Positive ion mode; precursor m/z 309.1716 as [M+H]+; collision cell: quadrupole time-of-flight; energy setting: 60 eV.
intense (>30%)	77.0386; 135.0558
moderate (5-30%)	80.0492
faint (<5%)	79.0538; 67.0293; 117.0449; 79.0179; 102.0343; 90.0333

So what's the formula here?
C18H20N4O
Substructure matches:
amide; nitrile; benzene ring; pyrazole
Which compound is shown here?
1-tert-butyl-N-(2-cyanophenyl)-5-cyclopropyl-1H-pyrazole-3-carboxamide
Predicted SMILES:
CC(C)(C)n1nc(C(=O)Nc2ccccc2C#N)cc1C1CC1
